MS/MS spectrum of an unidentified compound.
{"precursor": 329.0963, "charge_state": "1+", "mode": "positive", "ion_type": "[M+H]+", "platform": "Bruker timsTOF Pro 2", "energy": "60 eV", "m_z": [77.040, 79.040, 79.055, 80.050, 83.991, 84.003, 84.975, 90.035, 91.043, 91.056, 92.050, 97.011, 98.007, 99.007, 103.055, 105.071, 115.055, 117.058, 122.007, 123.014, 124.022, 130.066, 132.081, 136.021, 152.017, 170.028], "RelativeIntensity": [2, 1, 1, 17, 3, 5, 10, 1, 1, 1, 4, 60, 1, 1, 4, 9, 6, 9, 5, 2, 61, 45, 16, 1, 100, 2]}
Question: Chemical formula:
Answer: C17H16N2O3S
Question: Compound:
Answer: 2-(2-cyclopropyl-1,3-thiazole-4-carbonyl)-1,2,3,4-tetrahydroisoquinoline-3-carboxylic acid
Question: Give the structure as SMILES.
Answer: O=C(O)C1Cc2ccccc2CN1C(=O)c1csc(C2CC2)n1
